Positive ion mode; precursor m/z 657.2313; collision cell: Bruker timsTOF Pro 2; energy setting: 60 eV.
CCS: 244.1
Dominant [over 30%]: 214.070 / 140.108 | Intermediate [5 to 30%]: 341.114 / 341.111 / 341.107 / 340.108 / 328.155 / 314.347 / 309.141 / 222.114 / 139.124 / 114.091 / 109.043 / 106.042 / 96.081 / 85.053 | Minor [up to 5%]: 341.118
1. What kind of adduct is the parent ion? [2M+Na]+
2. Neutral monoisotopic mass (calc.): 317.1198
3. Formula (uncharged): C16H19N3O2S
4. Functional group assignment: amide; nitrile; thioether; benzene ring
5. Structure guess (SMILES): CC(C)CNC(=O)C1CSCN1C(=O)c1cccc(C#N)c1
